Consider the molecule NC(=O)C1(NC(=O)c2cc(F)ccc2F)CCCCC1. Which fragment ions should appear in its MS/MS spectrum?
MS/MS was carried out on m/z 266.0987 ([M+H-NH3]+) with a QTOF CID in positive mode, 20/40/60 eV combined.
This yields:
abundant, above 30% of base peak: 141.015 [C7H3F2O+]	238.103 [C13H14F2NO+]	113.021 [C6H3F2+]
less abundant, 5-30%: 158.039
low abundance, below 5%: 81.070 [C6H9+]
CCS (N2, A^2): 153.6
